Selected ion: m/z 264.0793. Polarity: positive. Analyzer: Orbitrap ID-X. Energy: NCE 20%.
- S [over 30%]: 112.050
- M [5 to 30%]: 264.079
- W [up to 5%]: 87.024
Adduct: [M+H]+
Formula: C9H11F2N3O4
Class: Pyrimidine nucleosides / Pyrimidine 2-deoxyribonucleosides
Smiles: Nc1ccn(C2OC(CO)C(O)C2(F)F)c(=O)n1
Name: gemcitabine
